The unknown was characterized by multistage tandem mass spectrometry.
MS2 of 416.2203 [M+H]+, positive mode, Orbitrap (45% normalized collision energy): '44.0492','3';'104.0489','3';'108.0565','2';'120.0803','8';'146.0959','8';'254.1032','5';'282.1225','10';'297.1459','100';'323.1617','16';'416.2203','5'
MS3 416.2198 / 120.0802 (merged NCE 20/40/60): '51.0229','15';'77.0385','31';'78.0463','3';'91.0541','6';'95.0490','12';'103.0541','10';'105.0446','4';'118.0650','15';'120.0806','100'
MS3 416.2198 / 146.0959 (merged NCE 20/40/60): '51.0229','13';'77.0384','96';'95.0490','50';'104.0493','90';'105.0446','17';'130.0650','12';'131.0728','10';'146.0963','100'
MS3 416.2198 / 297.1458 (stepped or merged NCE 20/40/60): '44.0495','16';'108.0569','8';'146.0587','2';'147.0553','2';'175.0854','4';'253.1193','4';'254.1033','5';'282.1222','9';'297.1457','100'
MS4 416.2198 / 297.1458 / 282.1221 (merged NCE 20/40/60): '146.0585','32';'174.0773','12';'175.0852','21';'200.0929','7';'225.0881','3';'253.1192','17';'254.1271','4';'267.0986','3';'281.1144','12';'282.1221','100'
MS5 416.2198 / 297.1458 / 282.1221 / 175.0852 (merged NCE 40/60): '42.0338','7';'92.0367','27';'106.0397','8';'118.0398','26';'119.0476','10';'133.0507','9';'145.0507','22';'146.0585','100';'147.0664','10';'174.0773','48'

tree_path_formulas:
C23H26N7O+, minus C15H16N6O gives C8H10N+
C23H26N7O+, minus C13H14N6O gives C10H12N+
C23H26N7O+, minus C8H9N gives C15H17N6O+, minus CH3 gives C14H14N6O+, minus C6H5NO gives C8H9N5+
- Which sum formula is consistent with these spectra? C23H25N7O
- Give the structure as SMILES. COc1ccc(Nc2nc(N3CCN(c4ccccc4)CC3)c3cnn(C)c3n2)cc1
